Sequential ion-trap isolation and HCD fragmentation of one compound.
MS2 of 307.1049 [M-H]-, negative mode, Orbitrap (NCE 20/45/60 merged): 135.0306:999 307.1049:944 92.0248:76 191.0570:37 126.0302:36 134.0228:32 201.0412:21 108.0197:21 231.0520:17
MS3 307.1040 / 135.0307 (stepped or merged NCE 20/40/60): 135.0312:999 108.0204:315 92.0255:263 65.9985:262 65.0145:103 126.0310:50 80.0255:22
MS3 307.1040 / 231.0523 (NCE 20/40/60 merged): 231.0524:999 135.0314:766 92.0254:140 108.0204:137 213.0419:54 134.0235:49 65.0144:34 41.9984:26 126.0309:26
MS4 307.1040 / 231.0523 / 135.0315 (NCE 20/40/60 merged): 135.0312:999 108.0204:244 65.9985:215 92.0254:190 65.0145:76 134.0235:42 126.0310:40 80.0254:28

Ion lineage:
C13H15N4O5-, minus C8H12O4 gives C5H3N4O-
C13H15N4O5-, minus C3H8O2 gives C10H7N4O3-, minus C5H4O2 gives C5H3N4O-
Q: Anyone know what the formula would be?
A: C13H16N4O5
Q: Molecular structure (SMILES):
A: CC1(C)OC2C(CO)OC(n3cnc4c(=O)nc[nH]c43)C2O1
Q: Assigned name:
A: 2',3'-O-Isopropylideneinosine
